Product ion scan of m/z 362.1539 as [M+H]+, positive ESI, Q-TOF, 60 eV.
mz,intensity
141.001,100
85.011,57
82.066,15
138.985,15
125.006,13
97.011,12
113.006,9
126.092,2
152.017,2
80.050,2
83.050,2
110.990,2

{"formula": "C18H23N3O3S", "smiles": "O=C(O)c1sccc1CN1CCC(Cc2nc(C3CCC3)no2)CC1"}
